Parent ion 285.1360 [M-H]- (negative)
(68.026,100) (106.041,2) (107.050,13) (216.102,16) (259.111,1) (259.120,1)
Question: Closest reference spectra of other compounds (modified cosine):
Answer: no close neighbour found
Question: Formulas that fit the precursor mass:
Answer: C15H18N4O2 (+1.1 ppm), C9H24Cl2N6 (-2.4 ppm), C12H19FN4O3 (-2.9 ppm), C8H23FN6S2 (+8.1 ppm); 24 CHNOPSFCl formulas within 10 ppm
Question: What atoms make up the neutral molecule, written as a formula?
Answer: C15H18N4O2
Question: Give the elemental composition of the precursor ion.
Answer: C15H17N4O2-
Question: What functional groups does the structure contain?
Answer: amide; phenol; benzene ring; piperidine
Question: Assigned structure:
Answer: Cc1ccc(O)c(C(=O)N2CCCC(n3ccnn3)C2)c1
Question: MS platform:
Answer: Bruker timsTOF Pro 2
Question: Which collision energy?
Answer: 40 eV
Question: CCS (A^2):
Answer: 167.1
